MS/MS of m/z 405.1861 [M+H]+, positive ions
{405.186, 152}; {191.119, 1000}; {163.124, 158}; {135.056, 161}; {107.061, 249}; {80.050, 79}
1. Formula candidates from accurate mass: C21H26ClFN4O (+2.2 ppm), C11H21F5N10O (-7.9 ppm), C15H33ClN2O6S (+10.0 ppm); 127 CHNOPSFCl formulas within 10 ppm
2. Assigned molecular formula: C21H26ClFN4O
3. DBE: 10
4. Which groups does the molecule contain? amide; aniline nitrogen; benzene ring; pyrrolidine; pyrazole; aryl fluoride; aryl chloride
5. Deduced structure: c1(N2CCC(NC(=O)c3cnn(CC(C)C)c3C3CC3)C2)ccc(Cl)c(F)c1
6. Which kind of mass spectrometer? Bruker timsTOF Pro 2
7. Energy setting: 20/40/60 eV combined
8. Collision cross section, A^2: 203.8
